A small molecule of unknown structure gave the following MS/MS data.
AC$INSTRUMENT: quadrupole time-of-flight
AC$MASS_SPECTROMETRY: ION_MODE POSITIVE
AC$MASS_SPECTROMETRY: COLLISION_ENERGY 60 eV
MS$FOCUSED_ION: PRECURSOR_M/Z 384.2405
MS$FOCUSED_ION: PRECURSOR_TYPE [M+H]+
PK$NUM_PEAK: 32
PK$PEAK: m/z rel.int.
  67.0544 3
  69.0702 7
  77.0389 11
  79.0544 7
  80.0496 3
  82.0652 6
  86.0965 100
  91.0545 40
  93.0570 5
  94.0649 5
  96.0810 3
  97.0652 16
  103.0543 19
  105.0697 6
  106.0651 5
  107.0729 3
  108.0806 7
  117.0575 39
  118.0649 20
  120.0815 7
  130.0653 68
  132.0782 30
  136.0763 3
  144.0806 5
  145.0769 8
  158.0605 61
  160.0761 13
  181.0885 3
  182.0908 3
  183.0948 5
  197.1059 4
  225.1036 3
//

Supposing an [M+H]+ ion, M works out to 384.2405 - 1.0073 = 383.2332 Da.
For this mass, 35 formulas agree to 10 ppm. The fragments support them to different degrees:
C18H30FN5O3 -0.1 ppm, 87%
C19H34N3O3P -1.4 ppm, 87%
C21H29N5O2 +2.9 ppm, 88%
C16H30ClN9 +5.1 ppm, 86%
Most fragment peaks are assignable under C21H29N5O2, so it is kept (+2.9 ppm, RDBE 10).
Reading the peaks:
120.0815 C8H10N+, loss of C13H20N4O2
108.0806 C7H10N+, loss of C14H20N4O2
97.0652 C6H9O+, loss of C15H21N5O
91.0545 C7H7+, loss of C14H23N5O2
86.0965 C5H12N+, loss of C16H18N4O2
82.0652 C5H8N+, loss of C16H22N4O2
79.0544 C6H7+, loss of C15H23N5O2
77.0389 C6H5+, loss of C15H25N5O2; phenyl
69.0702 C5H9+, loss of C16H21N5O2
Fragment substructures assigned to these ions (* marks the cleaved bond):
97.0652 *CC1(*)CCOCC1
91.0545 *c1cccc(C)c1
86.0965 *N1CCCCC1
82.0652 *N1CCCCC1
Confirmed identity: 1-(3-methylphenyl)-N-{[4-(piperidin-1-yl)oxan-4-yl]methyl}-1H-1,2,3-triazole-4-carboxamide, C21H29N5O2, Cc1cccc(-n2cc(C(=O)NCC3(N4CCCCC4)CCOCC3)nn2)c1
